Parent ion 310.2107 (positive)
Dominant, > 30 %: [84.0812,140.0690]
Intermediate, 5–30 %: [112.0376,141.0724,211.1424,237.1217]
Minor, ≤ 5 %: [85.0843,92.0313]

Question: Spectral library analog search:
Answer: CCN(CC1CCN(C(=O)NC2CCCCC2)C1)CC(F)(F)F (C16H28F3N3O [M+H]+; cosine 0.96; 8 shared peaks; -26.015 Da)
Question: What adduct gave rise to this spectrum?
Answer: [M+H]+
Question: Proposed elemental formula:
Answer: C14H26F3N3O
Question: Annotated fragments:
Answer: 237.1217 C10H16F3N2O+, 211.1424 C9H18F3N2+, 140.0690 C5H9F3N+, 112.0376 C3H5F3N+, 84.0812 C5H10N+
Question: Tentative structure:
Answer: C(=O)(NC(C)(C)C)N1CCC(CN(CC)CC(F)(F)F)C1
Question: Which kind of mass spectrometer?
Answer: Bruker timsTOF Pro 2
Question: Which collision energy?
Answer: 40 eV
Question: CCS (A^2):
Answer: 165.8
